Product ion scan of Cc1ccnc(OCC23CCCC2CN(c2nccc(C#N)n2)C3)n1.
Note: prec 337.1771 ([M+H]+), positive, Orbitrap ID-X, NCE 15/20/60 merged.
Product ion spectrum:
227.1290 (100, C13H15N4+), 111.0548 (94, C5H7N2O+), 133.0504 (31, C6H5N4+), 147.0661 (22, C7H7N4+), 95.0851 (12, C7H11+), 79.0537 (11, C6H7+), 337.1757 (9, C18H21N6O+), 107.0850 (8, C8H11+), 68.0490 (7), 67.0538 (7, C5H7+), 121.0504 (5, C5H5N4+), 81.0694 (3, C6H9+), 91.0538 (3, C7H7+), 93.0694 (2, C7H9+), 185.0819 (2, C10H9N4+), 159.0661 (2, C8H7N4+)
